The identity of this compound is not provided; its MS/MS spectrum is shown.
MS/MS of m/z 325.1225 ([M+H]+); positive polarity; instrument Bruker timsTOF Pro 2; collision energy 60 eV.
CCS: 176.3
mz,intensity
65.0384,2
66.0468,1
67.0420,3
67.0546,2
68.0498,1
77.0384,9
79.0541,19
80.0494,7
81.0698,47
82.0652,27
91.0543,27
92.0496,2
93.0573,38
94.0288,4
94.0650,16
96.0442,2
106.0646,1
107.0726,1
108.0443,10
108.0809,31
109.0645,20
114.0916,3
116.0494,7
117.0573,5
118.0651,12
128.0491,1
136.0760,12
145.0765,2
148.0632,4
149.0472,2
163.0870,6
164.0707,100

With [M+H]+ as the ion type, we get M = 325.1225 - 1.0073 = 324.1152.
Elemental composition C15H20N2O4S (+2.6 ppm, RDBE 7), picked from 60 formulas within 10 ppm.
Can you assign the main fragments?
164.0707 C9H10NO2+, loss of C6H11NO2S
108.0809 C7H10N+, loss of C8H11NO4S
93.0573 C6H7N+, loss of C9H14NO4S
82.0652 C5H8N+, loss of C10H13NO4S
81.0698 C6H9+, loss of C9H12N2O4S
The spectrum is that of 3-[1-(6-ethyl-2-hydroxy-5-methylpyridine-3-carbonyl)azetidin-3-yl]-1lambda6-thietane-1,1-dione, C15H20N2O4S, SMILES CCc1nc(O)c(C(=O)N2CC(C3CS(=O)(=O)C3)C2)cc1C.
